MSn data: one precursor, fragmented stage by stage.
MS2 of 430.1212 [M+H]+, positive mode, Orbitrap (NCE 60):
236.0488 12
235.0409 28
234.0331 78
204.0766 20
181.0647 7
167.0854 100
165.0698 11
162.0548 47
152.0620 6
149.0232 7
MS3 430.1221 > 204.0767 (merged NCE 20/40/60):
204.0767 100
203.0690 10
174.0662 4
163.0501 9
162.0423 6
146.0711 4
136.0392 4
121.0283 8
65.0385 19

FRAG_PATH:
C24H20N3O3S+ -(C14H10OS)-> C10H10N3O2+
Suggest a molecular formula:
C24H19N3O3S
Annotated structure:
Cn1c(SCC(=O)c2ccc(-c3ccccc3)cc2)nnc1-c1ccc2c(c1)OCO2
